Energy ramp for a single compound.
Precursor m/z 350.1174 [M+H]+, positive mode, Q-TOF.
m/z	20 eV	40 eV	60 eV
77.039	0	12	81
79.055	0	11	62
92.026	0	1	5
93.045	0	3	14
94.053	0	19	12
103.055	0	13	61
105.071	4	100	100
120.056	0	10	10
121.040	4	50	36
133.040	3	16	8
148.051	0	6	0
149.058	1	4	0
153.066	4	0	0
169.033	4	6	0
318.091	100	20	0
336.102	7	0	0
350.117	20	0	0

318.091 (C15H16N3O3S+) is most intense at low collision energy but is overtaken by 105.071 (C8H9+) at high collision energy.
fragments: 318.091 C15H16N3O3S+, 133.040 C7H5N2O+, 121.040 C6H5N2O+, 120.056 C6H6N3+, 105.071 C8H9+, 103.055 C8H7+, 94.053 C5H6N2+, 93.045 C5H5N2+
formula: C16H19N3O4S
smiles: CCc1ccccc1S(=O)(=O)N1CC(c2cc(C(=O)OC)[nH]n2)C1
name: methyl 3-[1-(2-ethylbenzenesulfonyl)azetidin-3-yl]-1H-pyrazole-5-carboxylate
